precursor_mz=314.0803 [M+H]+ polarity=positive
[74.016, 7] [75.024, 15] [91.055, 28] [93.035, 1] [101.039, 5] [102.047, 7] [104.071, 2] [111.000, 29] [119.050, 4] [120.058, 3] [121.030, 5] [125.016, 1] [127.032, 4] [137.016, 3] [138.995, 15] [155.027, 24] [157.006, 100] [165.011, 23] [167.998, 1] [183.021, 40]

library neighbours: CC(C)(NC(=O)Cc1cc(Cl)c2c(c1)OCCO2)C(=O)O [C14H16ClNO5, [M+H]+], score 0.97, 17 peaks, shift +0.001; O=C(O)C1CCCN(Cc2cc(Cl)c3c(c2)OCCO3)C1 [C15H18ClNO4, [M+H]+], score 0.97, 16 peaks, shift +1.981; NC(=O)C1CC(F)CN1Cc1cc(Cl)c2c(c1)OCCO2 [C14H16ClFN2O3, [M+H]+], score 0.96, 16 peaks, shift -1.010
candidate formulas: C15H12ClN5O (0.0 ppm), C14H16ClNO5 (+4.2 ppm), C7H16ClF4N5S (-6.7 ppm); 59 CHNOPSFCl formulas within 10 ppm
formula: C14H16ClNO5
smiles: CCN(CC(=O)O)C(=O)Cc1cc(Cl)c2c(c1)OCCO2
name: 2-[2-(8-chloro-2,3-dihydro-1,4-benzodioxin-6-yl)-N-ethylacetamido]acetic acid
instrument: Bruker timsTOF Pro 2
collision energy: 60 eV
